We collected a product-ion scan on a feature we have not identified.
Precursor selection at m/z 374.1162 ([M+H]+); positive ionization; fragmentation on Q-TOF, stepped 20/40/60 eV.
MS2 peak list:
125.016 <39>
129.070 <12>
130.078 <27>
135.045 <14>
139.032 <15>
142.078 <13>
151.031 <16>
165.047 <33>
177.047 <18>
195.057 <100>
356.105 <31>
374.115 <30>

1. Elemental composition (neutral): C20H20ClNO4
2. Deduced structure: O=C(O)c1cccc(CNC(=O)C2(c3cccc(Cl)c3)CCOCC2)c1
